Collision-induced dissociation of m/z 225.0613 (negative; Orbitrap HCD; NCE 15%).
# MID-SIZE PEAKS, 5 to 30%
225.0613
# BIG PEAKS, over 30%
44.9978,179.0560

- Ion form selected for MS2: [M+HCOO]-
- Molecular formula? C6H12O6
- Assign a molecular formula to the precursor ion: C7H13O8-
- MS2 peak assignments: 179.0560 C6H11O6-
- Exam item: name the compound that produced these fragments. inositol
- Structure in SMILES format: C1(O)C(O)C(O)C(O)C(O)C1O
- Taxonomic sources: Glycine max, Pisum sativum, Phaseolus vulgaris, Cornus florida and 18 more
